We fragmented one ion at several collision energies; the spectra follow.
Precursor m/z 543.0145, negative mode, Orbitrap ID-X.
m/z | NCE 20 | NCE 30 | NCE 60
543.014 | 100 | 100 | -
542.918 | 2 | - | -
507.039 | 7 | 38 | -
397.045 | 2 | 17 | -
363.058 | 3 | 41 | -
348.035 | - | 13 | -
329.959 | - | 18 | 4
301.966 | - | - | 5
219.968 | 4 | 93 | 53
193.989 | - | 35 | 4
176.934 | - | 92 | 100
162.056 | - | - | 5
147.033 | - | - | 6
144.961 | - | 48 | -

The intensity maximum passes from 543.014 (C23H16Cl2F3N2O4S-) at low energy to 176.934 (C6H3Cl2S-) at high energy.
Which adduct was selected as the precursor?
[M-H]-
Top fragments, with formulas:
507.039 C23H15ClF3N2O4S-; 219.968 C7HF3NO2S-; 176.934 C6H3Cl2S-; 144.961 C6H3Cl2-
Empirical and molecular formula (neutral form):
C23H17Cl2F3N2O4S
Report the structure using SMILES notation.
O=c1[nH]c(C(F)(F)F)cc(Sc2c(Cl)cccc2Cl)c1C(=O)N1Cc2cc(OC)c(OC)cc2C1
